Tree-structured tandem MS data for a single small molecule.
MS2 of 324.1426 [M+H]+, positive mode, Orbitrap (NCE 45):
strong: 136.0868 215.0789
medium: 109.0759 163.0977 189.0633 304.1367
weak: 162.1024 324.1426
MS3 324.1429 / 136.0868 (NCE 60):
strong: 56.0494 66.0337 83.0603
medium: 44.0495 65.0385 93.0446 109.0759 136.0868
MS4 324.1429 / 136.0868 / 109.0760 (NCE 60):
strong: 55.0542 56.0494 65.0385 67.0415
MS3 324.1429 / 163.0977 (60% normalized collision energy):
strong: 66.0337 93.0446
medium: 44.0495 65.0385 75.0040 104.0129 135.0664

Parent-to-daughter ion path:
C15H17F3N5+, minus C8H7F3N2 gives C7H10N3+, minus CHN gives C6H9N2+
C15H17F3N5+, minus C7H6F3N gives C8H11N4+
Question: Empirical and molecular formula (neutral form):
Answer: C15H16F3N5
Question: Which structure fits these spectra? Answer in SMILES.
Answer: Cc1cncnc1N1CCN(c2ccc(C(F)(F)F)cn2)CC1
